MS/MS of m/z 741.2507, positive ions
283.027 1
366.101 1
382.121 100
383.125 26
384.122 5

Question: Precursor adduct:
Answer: [2M+Na]+
Question: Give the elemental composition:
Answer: C18H21N3O3S
Question: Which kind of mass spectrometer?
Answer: Bruker timsTOF Pro 2
Question: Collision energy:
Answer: stepped 20/40/60 eV
Question: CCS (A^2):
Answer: 253.4
